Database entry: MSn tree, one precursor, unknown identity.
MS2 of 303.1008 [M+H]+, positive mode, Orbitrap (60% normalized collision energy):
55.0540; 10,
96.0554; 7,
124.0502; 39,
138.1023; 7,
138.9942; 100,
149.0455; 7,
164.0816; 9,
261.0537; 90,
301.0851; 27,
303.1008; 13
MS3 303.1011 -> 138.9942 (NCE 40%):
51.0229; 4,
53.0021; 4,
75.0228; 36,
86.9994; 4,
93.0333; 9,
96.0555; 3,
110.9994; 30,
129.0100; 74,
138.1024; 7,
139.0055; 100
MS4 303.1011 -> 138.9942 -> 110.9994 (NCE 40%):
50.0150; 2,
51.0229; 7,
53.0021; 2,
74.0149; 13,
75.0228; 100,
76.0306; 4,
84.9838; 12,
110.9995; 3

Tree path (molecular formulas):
C15H16ClN4O+ -(C8H12N4)-> C7H4ClO+ -(CO)-> C6H4Cl+
FORMULA	C15H15ClN4O
SMILES	O=C(Nc1cnc(N2CCCC2)nc1)c1cccc(Cl)c1
NAME	3-CHLORO-N-[2-(PYRROLIDIN-1-YL)PYRIMIDIN-5-YL]BENZAMIDE
